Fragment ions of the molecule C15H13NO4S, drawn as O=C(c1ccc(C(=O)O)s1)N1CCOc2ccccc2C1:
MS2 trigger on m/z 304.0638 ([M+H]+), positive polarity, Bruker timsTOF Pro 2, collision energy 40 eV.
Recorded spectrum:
m/z: 110.9905; Int: 14 C5H3OS+
m/z: 154.9805; Int: 100 C6H3O3S+
m/z: 198.0224; Int: 17 C8H8NO3S+
